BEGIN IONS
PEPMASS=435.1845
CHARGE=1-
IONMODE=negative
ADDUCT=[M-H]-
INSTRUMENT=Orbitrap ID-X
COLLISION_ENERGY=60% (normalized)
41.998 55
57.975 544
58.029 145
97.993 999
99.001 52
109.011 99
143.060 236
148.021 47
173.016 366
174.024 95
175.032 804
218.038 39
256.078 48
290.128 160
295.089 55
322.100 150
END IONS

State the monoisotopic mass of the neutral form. 436.1933
What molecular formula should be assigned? C24H28N4O2S
Can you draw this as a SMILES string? Cc1ccc(CNC(=O)c2ccc(-n3ccnc3SCC(=O)NC(C)(C)C)cc2)cc1
